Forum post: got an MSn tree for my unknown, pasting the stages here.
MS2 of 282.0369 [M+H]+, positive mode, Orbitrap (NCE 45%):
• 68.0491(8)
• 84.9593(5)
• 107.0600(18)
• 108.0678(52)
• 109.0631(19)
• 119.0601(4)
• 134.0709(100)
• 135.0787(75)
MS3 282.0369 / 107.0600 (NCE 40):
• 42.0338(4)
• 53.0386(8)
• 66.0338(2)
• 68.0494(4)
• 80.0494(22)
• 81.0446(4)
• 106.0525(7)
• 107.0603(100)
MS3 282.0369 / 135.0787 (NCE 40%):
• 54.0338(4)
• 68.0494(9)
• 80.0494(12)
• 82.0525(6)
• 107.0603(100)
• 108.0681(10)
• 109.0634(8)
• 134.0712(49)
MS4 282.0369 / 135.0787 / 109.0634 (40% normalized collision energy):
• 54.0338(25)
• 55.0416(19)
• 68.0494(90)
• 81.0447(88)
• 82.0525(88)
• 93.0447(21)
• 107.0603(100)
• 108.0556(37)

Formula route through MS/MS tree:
C11H12N3O2S2+, minus C5H5NO2S2 gives C6H7N2+
C11H12N3O2S2+, minus C4H3O2S2 gives C7H9N3+, minus C2H2 gives C5H7N3+
Q: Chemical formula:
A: C11H11N3O2S2
Q: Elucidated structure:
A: O=S(=O)(Nc1cnc(C2CC2)nc1)c1ccsc1
